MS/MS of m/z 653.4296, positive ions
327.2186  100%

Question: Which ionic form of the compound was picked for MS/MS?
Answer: [2M+H]+
Question: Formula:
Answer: C19H26N4O
Question: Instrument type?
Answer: Bruker timsTOF Pro 2
Question: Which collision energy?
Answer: 20 eV
Question: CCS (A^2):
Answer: 288.1
